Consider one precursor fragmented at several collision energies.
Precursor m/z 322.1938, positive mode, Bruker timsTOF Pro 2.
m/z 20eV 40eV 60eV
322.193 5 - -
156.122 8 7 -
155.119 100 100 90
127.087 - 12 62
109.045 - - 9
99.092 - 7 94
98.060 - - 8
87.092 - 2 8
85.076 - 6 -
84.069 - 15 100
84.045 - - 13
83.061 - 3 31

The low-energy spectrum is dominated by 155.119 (C8H15N2O+), the high-energy spectrum by 84.069 (C4H8N2+).
Question: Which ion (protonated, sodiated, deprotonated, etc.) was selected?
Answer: [M+H]+
Question: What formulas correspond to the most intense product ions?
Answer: 155.119 C8H15N2O+; 127.087 C6H11N2O+; 99.092 C5H11N2+; 84.069 C4H8N2+; 84.045 C4H6NO+; 83.061 C4H7N2+
Question: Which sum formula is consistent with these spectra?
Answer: C17H24FN3O2
Question: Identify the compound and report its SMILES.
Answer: CN(Cc1ccccc1F)C(=O)C1(N2CCNCC2)CCOC1
